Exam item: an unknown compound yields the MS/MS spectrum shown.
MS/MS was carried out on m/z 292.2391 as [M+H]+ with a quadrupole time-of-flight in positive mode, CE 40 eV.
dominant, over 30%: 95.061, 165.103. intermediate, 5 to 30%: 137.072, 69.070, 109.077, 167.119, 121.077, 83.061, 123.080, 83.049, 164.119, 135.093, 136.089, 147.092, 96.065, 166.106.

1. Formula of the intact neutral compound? C17H29N3O
2. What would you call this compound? (2R,3S)-2-(1-methyl-1H-pyrazol-4-yl)-N-(6-methylhept-5-en-2-yl)oxan-3-amine
3. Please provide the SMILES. CC(C)=CCCC(C)NC1CCCOC1c1cnn(C)c1
